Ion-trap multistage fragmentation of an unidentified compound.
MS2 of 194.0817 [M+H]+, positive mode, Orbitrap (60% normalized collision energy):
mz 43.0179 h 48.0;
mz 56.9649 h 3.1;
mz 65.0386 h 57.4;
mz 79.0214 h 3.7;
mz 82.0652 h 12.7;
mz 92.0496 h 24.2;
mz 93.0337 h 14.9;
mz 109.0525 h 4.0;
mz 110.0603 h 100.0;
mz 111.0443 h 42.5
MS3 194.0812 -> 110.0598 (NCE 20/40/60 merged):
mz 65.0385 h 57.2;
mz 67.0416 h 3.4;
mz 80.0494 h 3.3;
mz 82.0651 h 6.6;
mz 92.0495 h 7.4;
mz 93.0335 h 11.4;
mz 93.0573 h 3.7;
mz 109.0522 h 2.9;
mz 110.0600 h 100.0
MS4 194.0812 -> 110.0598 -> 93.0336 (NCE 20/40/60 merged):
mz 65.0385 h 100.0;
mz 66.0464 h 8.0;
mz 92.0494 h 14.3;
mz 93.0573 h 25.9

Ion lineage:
C10H12NO3+ -(C4H4O2)-> C6H8NO+ -(H3N)-> C6H5O+
Provide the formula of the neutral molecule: C10H11NO3. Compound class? Phenol esters. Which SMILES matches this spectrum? CC(=O)Nc1ccc(OC(C)=O)cc1. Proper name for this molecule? Diacetamate.
